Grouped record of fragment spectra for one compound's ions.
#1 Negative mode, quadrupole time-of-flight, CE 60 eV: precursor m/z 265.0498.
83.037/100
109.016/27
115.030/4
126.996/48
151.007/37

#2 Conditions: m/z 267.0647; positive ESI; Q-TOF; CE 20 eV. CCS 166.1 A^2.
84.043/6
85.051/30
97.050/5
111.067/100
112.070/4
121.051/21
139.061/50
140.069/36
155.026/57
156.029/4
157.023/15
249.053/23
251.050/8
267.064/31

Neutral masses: 266.0571 from 265.0498 as [M-H]-, 266.0574 from 267.0647 as [M+H]+.
Q: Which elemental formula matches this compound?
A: C11H11ClN4O2
Q: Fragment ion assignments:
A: from the [M-H]- precursor, 126.996 C6H4ClO-; 109.016 C3HN4O-; 83.037 C2H3N4-
Q: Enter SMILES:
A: n1c[nH]c(NC(=O)C(C)Oc2cccc(Cl)c2)n1
